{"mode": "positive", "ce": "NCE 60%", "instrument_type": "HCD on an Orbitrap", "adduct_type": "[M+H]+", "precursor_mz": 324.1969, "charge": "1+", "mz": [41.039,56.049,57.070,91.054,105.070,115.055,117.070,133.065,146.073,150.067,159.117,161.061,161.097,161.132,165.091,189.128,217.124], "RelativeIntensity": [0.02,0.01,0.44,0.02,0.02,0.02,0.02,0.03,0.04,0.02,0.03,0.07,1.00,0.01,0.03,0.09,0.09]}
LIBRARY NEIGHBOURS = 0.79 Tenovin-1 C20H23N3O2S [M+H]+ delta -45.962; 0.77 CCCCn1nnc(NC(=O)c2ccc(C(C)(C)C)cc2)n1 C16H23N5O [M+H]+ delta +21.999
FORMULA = C21H25NO2
PRECURSOR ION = C21H26NO2+
FRAGMENTS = 217.124 C14H17O2+, 189.128 C13H17O+, 161.097 C11H13O+, 161.061 C10H9O2+, 57.070 C4H9+
SMILES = Cc1ccccc1NC(=O)CCC(=O)c1ccc(C(C)(C)C)cc1
